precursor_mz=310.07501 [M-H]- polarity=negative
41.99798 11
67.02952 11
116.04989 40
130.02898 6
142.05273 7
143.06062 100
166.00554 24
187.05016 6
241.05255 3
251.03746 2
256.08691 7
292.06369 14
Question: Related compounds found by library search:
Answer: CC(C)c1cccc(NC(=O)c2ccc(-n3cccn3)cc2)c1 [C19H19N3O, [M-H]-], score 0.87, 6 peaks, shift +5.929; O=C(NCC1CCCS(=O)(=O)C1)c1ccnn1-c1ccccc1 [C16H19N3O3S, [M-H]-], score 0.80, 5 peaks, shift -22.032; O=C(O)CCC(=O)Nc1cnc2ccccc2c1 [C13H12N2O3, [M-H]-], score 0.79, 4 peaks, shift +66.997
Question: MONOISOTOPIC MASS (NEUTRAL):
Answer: 311.0825
Question: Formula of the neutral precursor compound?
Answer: C17H14ClN3O
Question: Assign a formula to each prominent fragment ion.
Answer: 292.06369 C17H11ClN3-; 256.08691 C17H10N3-; 166.00554 C8H5ClNO-; 143.06062 C9H7N2-; 142.05273 C9H6N2-; 116.04989 C8H6N-; 67.02952 C3H3N2-; 41.99798 CNO-
Question: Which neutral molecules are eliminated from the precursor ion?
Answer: H2O (water) to 292.06369
Question: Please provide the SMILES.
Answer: Cc1c(Cl)cccc1NC(=O)c1ccc(-n2cccn2)cc1
Question: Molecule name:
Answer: N-(3-chloro-2-methylphenyl)-4-(1H-pyrazol-1-yl)benzamide
Question: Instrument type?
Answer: Orbitrap ID-X
Question: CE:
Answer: 60% (normalized)
